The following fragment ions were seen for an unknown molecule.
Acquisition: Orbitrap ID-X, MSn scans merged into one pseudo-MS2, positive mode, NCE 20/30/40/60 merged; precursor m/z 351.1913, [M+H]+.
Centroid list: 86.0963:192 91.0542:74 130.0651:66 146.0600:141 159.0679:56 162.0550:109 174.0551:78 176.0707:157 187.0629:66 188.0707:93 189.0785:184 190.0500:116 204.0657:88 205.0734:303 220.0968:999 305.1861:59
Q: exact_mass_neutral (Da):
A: 350.1842
Q: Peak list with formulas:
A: 220.0968 C12H14NO3+; 205.0734 C11H11NO3+; 189.0785 C11H11NO2+; 176.0707 C10H10NO2+; 86.0963 C5H12N+
Q: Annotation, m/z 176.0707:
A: C10H10NO2+
Q: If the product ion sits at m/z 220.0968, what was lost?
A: C6H13NO2
Q: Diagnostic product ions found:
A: 91.0542 = benzyl/tropylium, 86.0963 = leucine/isoleucine immonium
Q: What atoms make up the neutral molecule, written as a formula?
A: C18H26N2O5
Q: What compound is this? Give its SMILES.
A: COc1cc2c(cc1OC)CN(C(=O)NC(CC(C)C)C(=O)O)CC2
